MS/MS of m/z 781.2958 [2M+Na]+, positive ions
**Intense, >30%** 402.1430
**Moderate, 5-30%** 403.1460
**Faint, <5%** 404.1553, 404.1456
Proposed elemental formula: C21H21N3O4
Instrument: Bruker timsTOF Pro 2
Which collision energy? 20/40/60 eV combined
CCS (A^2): 282.5
